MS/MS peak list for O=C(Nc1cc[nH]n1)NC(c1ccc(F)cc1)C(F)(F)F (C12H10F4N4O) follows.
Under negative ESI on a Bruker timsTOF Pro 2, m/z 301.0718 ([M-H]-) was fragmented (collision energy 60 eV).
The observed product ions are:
82.0409 100 [C3H4N3-]
108.0194 43 [C4H2N3O-]
110.0039 37
130.0121 33
150.0153 44 [C8H2F2N-]
178.0097 12 [C9H2F2NO-]
198.0179 14 [C9H3F3NO-]
199.0183 34
